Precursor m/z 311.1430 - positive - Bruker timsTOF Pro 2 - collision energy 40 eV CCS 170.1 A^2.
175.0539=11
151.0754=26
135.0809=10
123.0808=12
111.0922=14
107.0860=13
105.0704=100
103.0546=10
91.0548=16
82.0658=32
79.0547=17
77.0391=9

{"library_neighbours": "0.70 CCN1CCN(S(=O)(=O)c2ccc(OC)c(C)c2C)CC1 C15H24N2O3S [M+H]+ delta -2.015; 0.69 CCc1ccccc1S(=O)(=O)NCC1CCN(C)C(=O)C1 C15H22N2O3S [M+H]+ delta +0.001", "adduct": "[M+H]+", "candidate_formulas": "C15H22N2O3S (+2.0 ppm), C13H27O4PS (-3.4 ppm), C12H20F2N2O5 (+5.5 ppm); 37 CHNOPSFCl formulas within 10 ppm", "formula": "C15H22N2O3S", "diagnostic_ions": "77.0391 = phenyl", "smiles": "COc1cc(C)cc(C)c1S(=O)(=O)N1CCC2CNCC21"}
